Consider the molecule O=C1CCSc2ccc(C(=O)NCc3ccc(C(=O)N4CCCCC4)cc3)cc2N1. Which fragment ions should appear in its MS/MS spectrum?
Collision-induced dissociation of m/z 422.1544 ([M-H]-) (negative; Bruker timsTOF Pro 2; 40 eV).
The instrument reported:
high [>30%]: m/z 394.124 [C21H20N3O3S-]
mid [5-30%]: m/z 148.995 [C7H3NOS-]	178.034 [C9H8NOS-]
low [<5%]: m/z 422.156 [C23H24N3O3S-]
CCS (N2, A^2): 220.7
